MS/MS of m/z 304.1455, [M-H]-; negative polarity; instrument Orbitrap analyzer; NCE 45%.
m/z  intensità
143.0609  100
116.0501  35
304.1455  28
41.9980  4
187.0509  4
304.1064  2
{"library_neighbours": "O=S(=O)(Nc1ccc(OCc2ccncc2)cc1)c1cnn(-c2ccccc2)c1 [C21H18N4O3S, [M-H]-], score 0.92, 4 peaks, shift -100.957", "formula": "C19H19N3O", "groups": "amide, benzene ring, pyrazole", "smiles": "O=C(Nc1cccc(C(C)C)c1)c1ccc(-n2cccn2)cc1"}
